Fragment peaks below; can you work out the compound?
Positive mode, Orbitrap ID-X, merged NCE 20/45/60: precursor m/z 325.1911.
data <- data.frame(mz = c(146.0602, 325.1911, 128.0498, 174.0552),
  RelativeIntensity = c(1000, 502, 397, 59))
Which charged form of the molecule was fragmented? [M+H]+. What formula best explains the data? C20H24N2O2. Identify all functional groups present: amide; benzene ring; pyridine; piperidine. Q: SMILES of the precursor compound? O=C(c1nccc2ccccc12)N1CCC(C2CCOCC2)CC1.
